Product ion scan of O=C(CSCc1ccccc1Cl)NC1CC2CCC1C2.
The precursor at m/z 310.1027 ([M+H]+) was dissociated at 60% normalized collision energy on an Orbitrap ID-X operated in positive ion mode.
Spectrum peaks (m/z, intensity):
{55.054, 2}[C4H7+] {67.054, 10}[C5H7+] {89.038, 2}[C7H5+] {93.070, 2}[C7H9+] {95.085, 32}[C7H11+] {125.015, 100}[C7H6Cl+]
